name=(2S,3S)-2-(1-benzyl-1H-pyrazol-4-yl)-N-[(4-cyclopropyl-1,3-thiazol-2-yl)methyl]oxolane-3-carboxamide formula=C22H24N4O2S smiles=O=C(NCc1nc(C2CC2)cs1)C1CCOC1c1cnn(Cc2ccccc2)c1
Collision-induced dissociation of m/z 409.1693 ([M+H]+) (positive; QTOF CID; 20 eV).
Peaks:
#1 91.054; 3
#2 97.028; 10
#3 138.038; 16
#4 155.064; 40
#5 159.092; 3
#6 181.044; 38
#7 183.041; 2
#8 229.134; 24
#9 251.086; 100
#10 253.084; 7
#11 255.113; 53
#12 323.133; 3
#13 391.159; 13
#14 409.170; 77
CCS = 186.6
